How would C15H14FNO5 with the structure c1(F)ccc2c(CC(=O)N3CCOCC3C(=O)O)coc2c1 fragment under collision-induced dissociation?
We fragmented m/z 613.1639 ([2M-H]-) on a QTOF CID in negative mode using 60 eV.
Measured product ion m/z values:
M 5-30%	175.018
S above 30% of base peak	130.051 [C5H8NO3-]	149.041 [C9H6FO-]	193.029
CCS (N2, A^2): 233.0
